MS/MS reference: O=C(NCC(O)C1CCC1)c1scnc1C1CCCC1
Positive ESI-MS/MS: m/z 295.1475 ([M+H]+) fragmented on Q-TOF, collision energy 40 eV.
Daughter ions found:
# ++ 5-30%
162.038 [C9H8NS+] 98.006 [C4H4NS+] 295.148 [C15H23N2O2S+] 112.022 [C5H6NS+] 209.075 [C10H13N2OS+]
# +++ above 30% of base peak
154.069 [C8H12NS+] 180.049 [C9H10NOS+] 249.106 [C13H17N2OS+]
Collision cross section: 175.1
